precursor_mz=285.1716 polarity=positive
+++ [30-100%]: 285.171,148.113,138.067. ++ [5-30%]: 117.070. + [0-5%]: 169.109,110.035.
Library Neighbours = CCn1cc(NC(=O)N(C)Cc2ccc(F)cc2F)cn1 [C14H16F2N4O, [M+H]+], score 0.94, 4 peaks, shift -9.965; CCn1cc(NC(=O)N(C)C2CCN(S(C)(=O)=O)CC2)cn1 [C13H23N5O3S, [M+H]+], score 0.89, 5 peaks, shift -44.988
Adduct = [M+H]+
Candidate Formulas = C16H20N4O (+2.2 ppm), C16H28S2 (+3.8 ppm), C11H20F4N4 (+6.7 ppm); 17 CHNOPSFCl formulas within 10 ppm
Formula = C16H20N4O
Fragments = 148.113 C10H14N+, 138.067 C6H8N3O+, 117.070 C9H9+
Rdbe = 9
Groups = urea; benzene ring; pyrazole
Smiles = CCn1cc(NC(=O)N(C)C2Cc3ccccc3C2)cn1
Instrument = Bruker timsTOF Pro 2
Collision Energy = 20 eV
Ccs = 169.3
